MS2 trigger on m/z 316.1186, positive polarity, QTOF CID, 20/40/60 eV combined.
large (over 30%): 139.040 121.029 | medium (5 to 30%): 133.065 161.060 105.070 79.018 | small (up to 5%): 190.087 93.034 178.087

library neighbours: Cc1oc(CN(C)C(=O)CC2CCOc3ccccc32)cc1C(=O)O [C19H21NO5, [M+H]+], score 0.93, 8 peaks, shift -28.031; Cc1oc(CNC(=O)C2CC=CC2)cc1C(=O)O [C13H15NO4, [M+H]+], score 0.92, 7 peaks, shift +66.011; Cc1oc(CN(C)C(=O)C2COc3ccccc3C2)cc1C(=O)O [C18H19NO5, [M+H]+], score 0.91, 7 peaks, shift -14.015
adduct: [M+H]+
neutral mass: 315.1107
formula: C17H17NO5
fragments: 190.087 C11H12NO2+, 161.060 C10H9O2+, 139.040 C7H7O3+, 133.065 C9H9O+, 121.029 C7H5O2+, 105.070 C8H9+, 93.034 C6H5O+, 79.018 C5H3O+
smiles: Cc1oc(CNC(=O)C2COc3ccccc3C2)cc1C(=O)O
